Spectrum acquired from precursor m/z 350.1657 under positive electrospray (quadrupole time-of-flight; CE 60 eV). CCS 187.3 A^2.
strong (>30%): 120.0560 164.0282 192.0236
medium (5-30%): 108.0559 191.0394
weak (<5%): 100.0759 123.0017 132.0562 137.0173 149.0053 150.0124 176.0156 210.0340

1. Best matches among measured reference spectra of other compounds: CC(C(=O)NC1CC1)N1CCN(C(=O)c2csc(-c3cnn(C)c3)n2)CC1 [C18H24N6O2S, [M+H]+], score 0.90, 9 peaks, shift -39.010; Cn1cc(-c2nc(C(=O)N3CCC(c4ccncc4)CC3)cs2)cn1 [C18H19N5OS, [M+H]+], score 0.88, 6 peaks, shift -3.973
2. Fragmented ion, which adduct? [M+H]+
3. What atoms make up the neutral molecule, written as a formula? C16H23N5O2S
4. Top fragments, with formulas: 192.0236 C8H6N3OS+, 191.0394 C8H7N4S+, 164.0282 C7H6N3S+, 137.0173 C6H5N2S+, 123.0017 C5H3N2S+
5. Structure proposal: CC(CNC(=O)c1csc(-c2cnn(C)c2)n1)CN1CCOCC1
